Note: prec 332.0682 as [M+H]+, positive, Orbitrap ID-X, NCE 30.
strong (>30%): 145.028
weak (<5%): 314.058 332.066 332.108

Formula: C17H14ClNO4
Can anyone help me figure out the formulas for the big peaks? 145.028 C9H5O2+
Structural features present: amide, methoxy, benzene ring, furan, aryl chloride
Structure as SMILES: COc1cc(NC(=O)c2cc3ccccc3o2)c(OC)cc1Cl
Name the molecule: N-(4-chloro-2,5-dimethoxyphenyl)-1-benzofuran-2-carboxamide
